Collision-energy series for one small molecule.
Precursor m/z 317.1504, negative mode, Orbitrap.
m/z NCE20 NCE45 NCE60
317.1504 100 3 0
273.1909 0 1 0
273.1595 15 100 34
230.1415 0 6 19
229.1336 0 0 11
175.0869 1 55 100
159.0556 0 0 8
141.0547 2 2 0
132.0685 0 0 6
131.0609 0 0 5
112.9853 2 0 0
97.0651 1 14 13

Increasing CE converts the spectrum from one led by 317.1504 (C17H21N2O4-) to one led by 175.0869 (C10H11N2O-).
Which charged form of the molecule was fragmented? [M-H]-
Molecular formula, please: C17H22N2O4
Which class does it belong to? Organoheterocyclic compounds / Indoles and derivatives
Please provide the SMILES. N1(C(C)=O)CCc2cc(NC(=O)CC(C)(C)CC(=O)O)ccc21
Identify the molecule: 5-[(1-acetyl-2,3-dihydro-1H-indol-5-yl)amino]-3,3-dimethyl-5-oxopentanoic acid
